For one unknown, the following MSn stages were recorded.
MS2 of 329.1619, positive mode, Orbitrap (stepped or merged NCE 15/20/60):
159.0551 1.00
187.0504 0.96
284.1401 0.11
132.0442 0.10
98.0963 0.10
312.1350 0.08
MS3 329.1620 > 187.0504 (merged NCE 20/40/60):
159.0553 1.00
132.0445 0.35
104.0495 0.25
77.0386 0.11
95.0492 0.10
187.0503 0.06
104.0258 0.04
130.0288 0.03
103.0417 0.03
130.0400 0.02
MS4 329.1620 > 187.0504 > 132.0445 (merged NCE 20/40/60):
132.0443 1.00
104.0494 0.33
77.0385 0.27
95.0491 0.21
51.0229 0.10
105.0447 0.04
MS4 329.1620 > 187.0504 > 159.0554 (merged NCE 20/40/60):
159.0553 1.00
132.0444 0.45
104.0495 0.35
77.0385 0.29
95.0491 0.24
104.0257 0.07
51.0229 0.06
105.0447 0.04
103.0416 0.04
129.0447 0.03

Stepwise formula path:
C17H21N4O3+ -(C7H14N2O)-> C10H7N2O2+ -(C2HNO)-> C8H6NO+
C17H21N4O3+ -(C7H14N2O)-> C10H7N2O2+ -(CO)-> C9H7N2O+
Adduct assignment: [M+H]+
Formula: C17H20N4O3
Propose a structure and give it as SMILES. NC(=O)C1(NC(=O)Cn2ncc3ccccc3c2=O)CCCCC1
